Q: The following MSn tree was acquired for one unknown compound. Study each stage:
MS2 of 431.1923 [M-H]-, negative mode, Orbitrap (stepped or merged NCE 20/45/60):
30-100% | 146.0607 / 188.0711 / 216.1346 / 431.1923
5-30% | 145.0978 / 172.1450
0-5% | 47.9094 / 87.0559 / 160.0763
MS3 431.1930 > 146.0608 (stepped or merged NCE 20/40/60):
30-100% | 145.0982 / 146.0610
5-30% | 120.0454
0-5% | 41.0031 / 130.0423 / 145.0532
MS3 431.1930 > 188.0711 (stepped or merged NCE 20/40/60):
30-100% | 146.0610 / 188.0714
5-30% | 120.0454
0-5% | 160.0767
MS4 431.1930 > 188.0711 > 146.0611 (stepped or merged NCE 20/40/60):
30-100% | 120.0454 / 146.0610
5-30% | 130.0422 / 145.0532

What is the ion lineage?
C21H27N4O6- -(C12H19N3O5)-> C9H8NO-
C21H27N4O6- -(C10H17N3O4)-> C11H10NO2- -(C2H2O)-> C9H8NO-
1. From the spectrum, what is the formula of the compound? C21H28N4O6
2. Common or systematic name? D-Ala-Lys-AMCA
3. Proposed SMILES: Cc1c(CC(=O)NCCCCC(NC(=O)C(C)N)C(=O)O)c(=O)oc2cc(N)ccc12
